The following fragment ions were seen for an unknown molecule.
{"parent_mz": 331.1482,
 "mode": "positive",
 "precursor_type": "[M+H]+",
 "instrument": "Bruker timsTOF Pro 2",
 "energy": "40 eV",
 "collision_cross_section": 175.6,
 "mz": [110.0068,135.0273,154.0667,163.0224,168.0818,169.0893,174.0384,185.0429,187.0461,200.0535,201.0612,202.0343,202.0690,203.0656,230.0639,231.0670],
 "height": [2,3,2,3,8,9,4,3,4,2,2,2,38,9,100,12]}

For [M+H]+ the neutral molecule weighs 331.1482 - 1.0073 = 330.1409.
Exam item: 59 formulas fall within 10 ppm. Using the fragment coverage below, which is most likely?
C18H22N2O2S +2.2 ppm, 94%
C10H18N8O5 +2.7 ppm, 84%
C10H26N4O4S2 +4.2 ppm, 88%
C15H20F2N2O4 +5.5 ppm, 74%
The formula C18H22N2O2S best accounts for the observed fragments, at +2.2 ppm and RDBE 9.
Candidate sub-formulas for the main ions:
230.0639 C13H12NOS+, loss of C5H11NO
203.0656 C11H11N2S+, loss of C7H12O2
202.0690 C12H12NS+, loss of C6H11NO2
187.0461 C11H9NS+, loss of C7H14NO2
174.0384 C10H8NS+, loss of C8H15NO2
163.0224 C9H7OS+, loss of C9H16N2O
Proposed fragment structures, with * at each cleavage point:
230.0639 *C(=O)c1c(-n2cccc2)sc2c1CCCC2
202.0690 *c1c(-n2cccc2)sc2c1CCCC2
163.0224 *C(=O)c1c(*)sc2c1CCCC2
Confirmed: O=C(c1c(-n2cccc2)sc2c1CCCC2)N1CCC(O)CC1 (C18H22N2O2S).
